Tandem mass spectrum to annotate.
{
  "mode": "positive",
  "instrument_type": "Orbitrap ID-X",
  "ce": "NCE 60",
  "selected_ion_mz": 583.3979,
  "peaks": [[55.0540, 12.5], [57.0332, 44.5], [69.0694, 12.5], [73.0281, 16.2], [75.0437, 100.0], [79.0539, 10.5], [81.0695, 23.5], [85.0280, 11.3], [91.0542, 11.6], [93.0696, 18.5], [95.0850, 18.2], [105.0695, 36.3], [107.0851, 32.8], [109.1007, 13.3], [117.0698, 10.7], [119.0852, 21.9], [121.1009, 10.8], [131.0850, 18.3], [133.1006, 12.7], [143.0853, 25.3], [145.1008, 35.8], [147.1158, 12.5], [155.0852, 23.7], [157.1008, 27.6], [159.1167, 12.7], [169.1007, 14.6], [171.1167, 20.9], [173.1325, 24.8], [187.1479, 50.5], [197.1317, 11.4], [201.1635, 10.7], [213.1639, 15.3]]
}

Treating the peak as [M+H-2H2O]+ leaves a neutral of 583.3979 + 35.0139 = 618.4118 Da.
Entry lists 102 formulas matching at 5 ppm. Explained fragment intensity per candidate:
C37H59FO4S -0.1 ppm, 100%
C29H55FN6O7 +0.2 ppm, 100%
C34H57F3O6 +1.7 ppm, 100%
C36H58O8 -2.3 ppm, 100%
Result: C36H58O8 (-2.3 ppm, RDBE 8). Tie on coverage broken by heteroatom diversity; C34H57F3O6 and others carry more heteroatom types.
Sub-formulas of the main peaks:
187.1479 C14H19+, loss of C22H36O6
145.1008 C11H13+, loss of C25H42O6
105.0695 C8H9+, loss of C28H46O6
75.0437 C3H7O2+, loss of C33H48O4
57.0332 C3H5O+, loss of C33H50O5
Fragment-to-structure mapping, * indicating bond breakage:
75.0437 *OC(C)C(*)O
Best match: CC1OC(OC2CCC3(C)C(CCC4(C)C3C=CC35OCC6(CCC(C)(C)CC63)C(O)CC45C)C2(C)CO)C(O)C(O)C1O [C36H58O8]
Stereochemistry: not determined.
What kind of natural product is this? Terpenoids > Triterpenoids > Oleanane triterpenoids
What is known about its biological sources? Bupleurum chinense, Bupleurum marginatum
